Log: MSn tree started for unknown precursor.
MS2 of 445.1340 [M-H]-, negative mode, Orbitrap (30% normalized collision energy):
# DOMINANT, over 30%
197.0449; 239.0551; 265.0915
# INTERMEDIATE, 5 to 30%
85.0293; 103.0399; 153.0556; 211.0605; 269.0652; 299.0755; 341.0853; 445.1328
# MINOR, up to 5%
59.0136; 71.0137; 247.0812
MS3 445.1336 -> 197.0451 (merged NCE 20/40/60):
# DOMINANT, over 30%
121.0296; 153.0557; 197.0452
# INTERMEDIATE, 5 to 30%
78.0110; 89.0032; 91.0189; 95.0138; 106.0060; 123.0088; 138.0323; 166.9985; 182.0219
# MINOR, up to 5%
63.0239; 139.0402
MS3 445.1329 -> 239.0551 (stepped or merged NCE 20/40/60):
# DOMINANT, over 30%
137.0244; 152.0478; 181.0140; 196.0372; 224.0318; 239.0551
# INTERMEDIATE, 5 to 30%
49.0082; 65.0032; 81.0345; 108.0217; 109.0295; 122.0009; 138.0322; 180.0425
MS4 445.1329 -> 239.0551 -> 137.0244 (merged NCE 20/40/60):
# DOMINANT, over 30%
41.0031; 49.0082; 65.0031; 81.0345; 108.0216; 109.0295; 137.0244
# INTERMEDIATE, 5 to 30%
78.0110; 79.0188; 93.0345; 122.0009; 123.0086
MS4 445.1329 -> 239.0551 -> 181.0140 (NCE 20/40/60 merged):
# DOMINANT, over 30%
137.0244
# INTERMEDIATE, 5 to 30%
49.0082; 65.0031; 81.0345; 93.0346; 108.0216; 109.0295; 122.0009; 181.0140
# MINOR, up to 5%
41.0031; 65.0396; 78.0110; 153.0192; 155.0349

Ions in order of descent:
C19H25O12- -(C10H16O7)-> C9H9O5-
C19H25O12- -(C8H14O6)-> C11H11O6- -(C4H6O3)-> C7H5O3-
C19H25O12- -(C8H14O6)-> C11H11O6- -(C3H6O)-> C8H5O5-
Composition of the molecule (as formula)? C19H26O12. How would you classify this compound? Phenylpropanoids and polyketides > Tannins > Hydrolyzable tannins. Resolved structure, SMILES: COc1cc(C(=O)OCC2OC(OC(C)(C)C(=O)O)C(O)C(O)C2O)cc(OC)c1O.
